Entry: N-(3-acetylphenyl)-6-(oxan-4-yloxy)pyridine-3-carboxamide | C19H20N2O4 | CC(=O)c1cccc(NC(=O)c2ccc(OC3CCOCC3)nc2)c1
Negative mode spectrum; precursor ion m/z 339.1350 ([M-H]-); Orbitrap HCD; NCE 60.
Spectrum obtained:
strong (>30%): 94.029 [C5H4NO-] 211.050 [C12H7N2O2-] 253.061 [C14H9N2O3-]
medium (5-30%): 41.998 [CNO-] 76.019 [C5H2N-] 160.040 [C9H6NO2-] 212.071 255.077 [C14H11N2O3-]
